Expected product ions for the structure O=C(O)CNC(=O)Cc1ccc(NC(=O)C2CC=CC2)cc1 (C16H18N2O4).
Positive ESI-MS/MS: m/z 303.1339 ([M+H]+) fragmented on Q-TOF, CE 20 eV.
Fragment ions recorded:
dominant (over 30%):
106.0657 [C7H8N+],200.1081 [C13H14NO+],228.1029 [C14H14NO2+]
intermediate (5 to 30%):
160.0406 [C9H6NO2+],303.1339 [C16H19N2O4+]
minor (up to 5%):
111.1171,134.0593 [C8H8NO+]
Collision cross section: 180.3
